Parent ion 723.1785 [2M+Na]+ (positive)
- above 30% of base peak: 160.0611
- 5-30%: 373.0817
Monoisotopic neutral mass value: 350.0936
Formula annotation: C16H18N2O5S
What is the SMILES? CCn1cccc(NS(=O)(=O)c2cc(C)c(C)c(C(=O)O)c2)c1=O
Instrument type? Bruker timsTOF Pro 2
Energy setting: 60 eV
CCS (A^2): 248.5
